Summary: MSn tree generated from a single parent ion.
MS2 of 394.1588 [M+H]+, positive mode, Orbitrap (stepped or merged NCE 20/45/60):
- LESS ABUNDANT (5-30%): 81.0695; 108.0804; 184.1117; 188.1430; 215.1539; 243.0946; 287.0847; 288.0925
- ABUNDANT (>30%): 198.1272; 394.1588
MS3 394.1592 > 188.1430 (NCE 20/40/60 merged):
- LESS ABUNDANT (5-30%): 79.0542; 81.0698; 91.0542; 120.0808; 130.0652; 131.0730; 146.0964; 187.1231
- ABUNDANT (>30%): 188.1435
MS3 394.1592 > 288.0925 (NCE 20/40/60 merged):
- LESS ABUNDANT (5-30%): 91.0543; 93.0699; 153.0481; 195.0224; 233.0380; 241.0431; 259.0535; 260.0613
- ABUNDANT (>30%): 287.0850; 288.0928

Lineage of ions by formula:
C22H24N3O2S+ -(C7H8N)-> C15H16N2O2S+
{"formula": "C22H23N3O2S", "smiles": "Cc1cccc(NC2=NC(=S)N(c3cccc(C(=O)O)c3)C23CCCCC3)c1"}
